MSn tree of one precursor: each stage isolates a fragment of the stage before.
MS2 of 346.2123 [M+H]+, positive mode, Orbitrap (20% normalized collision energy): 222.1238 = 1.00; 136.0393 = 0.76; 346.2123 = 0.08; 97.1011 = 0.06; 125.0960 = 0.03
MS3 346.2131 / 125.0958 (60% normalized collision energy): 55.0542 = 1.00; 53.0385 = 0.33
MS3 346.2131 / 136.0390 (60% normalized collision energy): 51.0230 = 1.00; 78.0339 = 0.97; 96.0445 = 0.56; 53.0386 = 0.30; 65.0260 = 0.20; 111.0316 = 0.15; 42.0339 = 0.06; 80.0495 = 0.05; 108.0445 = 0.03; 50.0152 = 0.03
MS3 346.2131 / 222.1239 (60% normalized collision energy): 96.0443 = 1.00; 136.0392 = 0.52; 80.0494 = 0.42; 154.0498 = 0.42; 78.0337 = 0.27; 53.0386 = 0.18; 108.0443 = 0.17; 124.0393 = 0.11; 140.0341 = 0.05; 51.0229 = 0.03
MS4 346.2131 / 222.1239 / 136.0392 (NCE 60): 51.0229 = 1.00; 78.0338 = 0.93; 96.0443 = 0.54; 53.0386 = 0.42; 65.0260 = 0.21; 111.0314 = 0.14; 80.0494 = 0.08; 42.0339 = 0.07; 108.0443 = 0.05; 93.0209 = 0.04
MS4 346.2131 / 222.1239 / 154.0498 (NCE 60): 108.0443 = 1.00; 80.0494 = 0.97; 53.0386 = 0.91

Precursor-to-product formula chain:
C19H28N3O3+, minus C11H15N3O2 gives C8H13O+
C19H28N3O3+, minus C12H22N2O gives C7H6NO2+
C19H28N3O3+, minus C8H12O gives C11H16N3O2+, minus C4H10N2 gives C7H6NO2+
1. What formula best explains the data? C19H27N3O3
2. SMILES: COc1ncccc1C(=O)N1CCN(C(=O)CC2CCCCC2)CC1
